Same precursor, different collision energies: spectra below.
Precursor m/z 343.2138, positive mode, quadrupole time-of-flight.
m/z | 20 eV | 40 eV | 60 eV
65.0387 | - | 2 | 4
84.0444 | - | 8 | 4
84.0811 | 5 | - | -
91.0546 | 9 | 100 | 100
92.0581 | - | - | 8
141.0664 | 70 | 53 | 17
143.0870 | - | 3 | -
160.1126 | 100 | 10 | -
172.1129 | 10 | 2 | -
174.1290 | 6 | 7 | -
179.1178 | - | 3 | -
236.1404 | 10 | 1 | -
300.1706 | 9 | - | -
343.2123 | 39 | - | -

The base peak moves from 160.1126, C11H14N+, at the lowest energy to 91.0546, C7H7+, at the highest.
1. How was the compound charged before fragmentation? [M+H]+
2. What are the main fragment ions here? 236.1404 C12H18N3O2+; 172.1129 C12H14N+; 160.1126 C11H14N+; 141.0664 C6H9N2O2+; 91.0546 C7H7+
3. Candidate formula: C19H26N4O2
4. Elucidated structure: CN(CC1CCN(Cc2ccccc2)C1)c1cc(=O)n(C)c(=O)n1C
